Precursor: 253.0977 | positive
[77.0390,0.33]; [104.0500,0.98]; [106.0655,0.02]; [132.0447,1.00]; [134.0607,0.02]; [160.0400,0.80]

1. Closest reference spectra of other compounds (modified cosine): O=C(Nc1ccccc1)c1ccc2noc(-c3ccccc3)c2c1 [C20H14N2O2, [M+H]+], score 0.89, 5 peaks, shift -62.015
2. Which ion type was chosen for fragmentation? [M+H]+
3. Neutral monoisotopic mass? 252.0899
4. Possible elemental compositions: C7H14ClFN6O (+1.0 ppm), C15H12N2O2 (+2.2 ppm), C12H16ClF3 (+4.6 ppm), C9H14F2N2O4 (-6.9 ppm), C10H18FO4P (-8.9 ppm); 19 CHNOPSFCl formulas within 10 ppm
5. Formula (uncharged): C15H12N2O2
6. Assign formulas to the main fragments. 160.0400 C9H6NO2+, 132.0447 C8H6NO+, 104.0500 C7H6N+, 77.0390 C6H5+
7. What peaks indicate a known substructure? 77.0390 = phenyl
8. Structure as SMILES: Nc1c(C(=O)Nc2ccccc2)oc2ccccc12
9. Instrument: Bruker timsTOF Pro 2
10. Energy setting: 40 eV
11. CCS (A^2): 155.6
